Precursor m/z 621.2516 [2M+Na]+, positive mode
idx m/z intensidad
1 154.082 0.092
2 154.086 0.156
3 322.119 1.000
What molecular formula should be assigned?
C13H21N3O3S
SMILES:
CCc1cnc(CNC(=O)N2CCOC(COC)C2)s1
Structure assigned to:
N-[(5-ethyl-1,3-thiazol-2-yl)methyl]-2-(methoxymethyl)morpholine-4-carboxamide
Which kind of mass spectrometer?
Bruker timsTOF Pro 2
Which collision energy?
60 eV
Collision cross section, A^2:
243.9
